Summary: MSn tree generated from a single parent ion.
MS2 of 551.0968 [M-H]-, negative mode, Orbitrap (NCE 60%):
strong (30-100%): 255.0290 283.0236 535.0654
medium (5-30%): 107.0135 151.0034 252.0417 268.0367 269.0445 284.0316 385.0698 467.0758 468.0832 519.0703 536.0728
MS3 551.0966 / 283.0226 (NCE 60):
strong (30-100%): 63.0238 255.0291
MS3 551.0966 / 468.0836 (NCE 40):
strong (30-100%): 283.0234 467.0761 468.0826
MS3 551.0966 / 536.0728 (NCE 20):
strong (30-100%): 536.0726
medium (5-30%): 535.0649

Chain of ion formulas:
C31H19O10-, minus C16H12O4 gives C15H7O6-
C31H19O10-, minus CH3 gives C30H16O10-
FORMULA: C31H20O10
CLASS: Biflavonoids and polyflavonoids
SMILES: COc1ccc(-c2cc(=O)c3c(O)cc(O)cc3o2)cc1Oc1ccc(-c2cc(=O)c3c(O)cc(O)cc3o2)cc1
NAME: 4'-O-Methylochnaflavone
